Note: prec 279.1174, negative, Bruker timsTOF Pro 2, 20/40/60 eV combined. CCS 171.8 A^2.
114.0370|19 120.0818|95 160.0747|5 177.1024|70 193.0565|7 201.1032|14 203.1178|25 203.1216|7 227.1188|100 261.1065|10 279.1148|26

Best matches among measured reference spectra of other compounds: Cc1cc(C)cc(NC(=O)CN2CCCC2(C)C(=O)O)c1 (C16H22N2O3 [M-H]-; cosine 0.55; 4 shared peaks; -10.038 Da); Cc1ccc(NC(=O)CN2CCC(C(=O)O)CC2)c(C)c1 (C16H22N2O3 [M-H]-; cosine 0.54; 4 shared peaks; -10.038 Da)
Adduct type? [M-H]-
If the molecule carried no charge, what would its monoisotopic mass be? 280.1245
Based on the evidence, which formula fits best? C14H20N2O2S
Top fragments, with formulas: 203.1178 C12H15N2O-, 201.1032 C12H13N2O-, 177.1024 C10H13N2O-, 120.0818 C8H10N-, 114.0370 C5H8NS-
What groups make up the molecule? amide; tertiary amine; benzene ring
Structure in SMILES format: S1(=O)CCN(CC(=O)Nc2cccc(CC)c2)CC1
